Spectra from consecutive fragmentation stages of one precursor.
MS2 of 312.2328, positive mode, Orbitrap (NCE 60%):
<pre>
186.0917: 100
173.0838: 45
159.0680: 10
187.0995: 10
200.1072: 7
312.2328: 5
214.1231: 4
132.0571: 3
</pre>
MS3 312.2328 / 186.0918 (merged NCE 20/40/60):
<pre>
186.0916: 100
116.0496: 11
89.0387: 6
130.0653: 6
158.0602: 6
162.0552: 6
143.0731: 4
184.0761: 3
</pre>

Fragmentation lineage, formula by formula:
C21H30NO+, minus C9H18 gives C12H12NO+
ADDUCT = [M+H]+
FORMULA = C21H29NO
SMILES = CCCCC=CCCCCCc1cc(=O)c2ccccc2n1C
NAME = (Z)-1-Methyl-2-(undec-6-enyl)quinolin-4(1H)-one
REPORTED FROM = Tetradium ruticarpum
